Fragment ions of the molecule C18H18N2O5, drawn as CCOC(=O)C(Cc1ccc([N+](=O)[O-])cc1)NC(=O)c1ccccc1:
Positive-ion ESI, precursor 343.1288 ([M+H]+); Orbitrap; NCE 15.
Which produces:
"m/z (Th)","I(rel)","ion"
"105.0331","100","C7H5O+"
"265.1211","83",""
"269.0925","9","C15H13N2O3+"
"297.0880","6","C16H13N2O4+"
"343.1301","2","C18H19N2O5+"
